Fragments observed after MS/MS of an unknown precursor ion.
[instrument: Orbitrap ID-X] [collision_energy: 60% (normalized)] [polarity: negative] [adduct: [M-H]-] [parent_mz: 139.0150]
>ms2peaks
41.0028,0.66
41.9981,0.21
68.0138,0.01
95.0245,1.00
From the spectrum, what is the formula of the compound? C5H4N2O3. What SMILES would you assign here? O=C(O)c1cnc[nH]c1=O.
